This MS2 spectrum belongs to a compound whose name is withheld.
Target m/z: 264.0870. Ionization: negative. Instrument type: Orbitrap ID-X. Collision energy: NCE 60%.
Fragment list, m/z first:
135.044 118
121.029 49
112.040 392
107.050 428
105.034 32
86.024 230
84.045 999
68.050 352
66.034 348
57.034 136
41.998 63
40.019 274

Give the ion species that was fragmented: [M-H]-. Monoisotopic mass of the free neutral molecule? 265.0950. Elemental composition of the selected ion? C13H14NO5-. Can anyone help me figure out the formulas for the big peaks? 112.040 C5H6NO2-; 107.050 C7H7O-; 84.045 C4H6NO-. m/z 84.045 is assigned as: C4H6NO-. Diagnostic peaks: 41.998 = cyanate. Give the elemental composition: C13H15NO5. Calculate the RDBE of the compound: 7. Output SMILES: O=C(O)C1COCCN1C(=O)OCc1ccccc1.
